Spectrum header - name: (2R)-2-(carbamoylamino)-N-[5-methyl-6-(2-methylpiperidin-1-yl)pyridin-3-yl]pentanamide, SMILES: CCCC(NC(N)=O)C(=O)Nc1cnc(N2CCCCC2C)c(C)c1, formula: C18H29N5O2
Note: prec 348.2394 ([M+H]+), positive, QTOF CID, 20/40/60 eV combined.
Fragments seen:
masses = [123.0798,124.0875,136.0875,150.0669,162.0667,178.1343,190.1346,206.1658,232.1450,260.2130,305.2345,348.2400]
heights = [0.08,0.06,0.06,0.04,0.06,0.09,0.10,0.28,0.11,0.41,0.84,1.00]
assignment = ["","","C7H10N3+","C7H8N3O+","C8H8N3O+","C10H16N3+","C11H16N3+","C12H20N3+","C13H18N3O+","C16H26N3+","C17H29N4O+","C18H30N5O2+"]
